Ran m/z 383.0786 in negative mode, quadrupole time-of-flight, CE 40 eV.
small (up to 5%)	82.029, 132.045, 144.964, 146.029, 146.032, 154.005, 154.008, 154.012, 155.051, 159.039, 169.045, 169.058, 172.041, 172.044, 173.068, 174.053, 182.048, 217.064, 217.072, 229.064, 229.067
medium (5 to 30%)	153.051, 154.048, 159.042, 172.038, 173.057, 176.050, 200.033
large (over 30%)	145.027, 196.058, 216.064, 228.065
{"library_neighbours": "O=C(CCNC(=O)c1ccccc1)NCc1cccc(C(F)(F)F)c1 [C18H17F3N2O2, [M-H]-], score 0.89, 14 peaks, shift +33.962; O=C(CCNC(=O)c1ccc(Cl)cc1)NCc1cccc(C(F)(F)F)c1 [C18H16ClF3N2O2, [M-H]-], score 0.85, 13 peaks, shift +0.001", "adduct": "[M-H]-", "neutral_mass": "384.0852", "candidate_formulas": "C12H14FN8O4P (-0.2 ppm), C18H16ClF3N2O2 (+1.7 ppm), C12H23F3O6S2 (-7.7 ppm), C16H15ClF6N2 (+8.0 ppm); 183 CHNOPSFCl formulas within 10 ppm", "formula": "C18H16ClF3N2O2", "fragments": "228.065 C11H9F3NO-; 216.064 C10H9F3NO-; 200.033 C9H5F3NO-; 196.058 C10H8F2NO-; 145.027 C7H4F3-", "rdbe": "10", "groups": "amide, benzene ring, trifluoromethyl, aryl chloride", "name": "3-[(2-chlorophenyl)formamido]-N-{[3-(trifluoromethyl)phenyl]methyl}propanamide", "smiles": "c1(Cl)ccccc1C(=O)NCCC(=O)NCc1cccc(C(F)(F)F)c1"}
